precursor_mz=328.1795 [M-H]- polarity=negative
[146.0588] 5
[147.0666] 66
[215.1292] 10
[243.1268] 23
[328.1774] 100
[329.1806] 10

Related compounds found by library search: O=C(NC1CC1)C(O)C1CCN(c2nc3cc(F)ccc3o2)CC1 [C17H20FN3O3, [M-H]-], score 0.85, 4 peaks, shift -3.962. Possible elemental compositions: C14H24FN5O3 (+1.4 ppm), C17H23N5O2 (+4.9 ppm), C14H27ClF3N3 (+6.7 ppm); 25 CHNOPSFCl formulas within 10 ppm. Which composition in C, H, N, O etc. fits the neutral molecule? C17H23N5O2. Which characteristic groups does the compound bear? amide, alcohol, nitrile, piperidine. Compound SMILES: Cc1nnc(N2CCC(C(O)C(=O)NC3CC3)CC2)c(C#N)c1C. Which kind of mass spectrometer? Bruker timsTOF Pro 2. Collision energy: stepped 20/40 eV. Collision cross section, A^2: 177.3.
